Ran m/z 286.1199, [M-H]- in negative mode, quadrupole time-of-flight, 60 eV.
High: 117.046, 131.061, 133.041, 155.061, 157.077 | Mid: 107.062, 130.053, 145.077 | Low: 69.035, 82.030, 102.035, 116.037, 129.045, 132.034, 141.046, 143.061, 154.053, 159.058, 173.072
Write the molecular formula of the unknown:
C15H17N3O3
Q: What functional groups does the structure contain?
amide; lactam; benzene ring
Top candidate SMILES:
O=C1CCC(C(=O)Nc2ccccc2N2CCCC2=O)N1
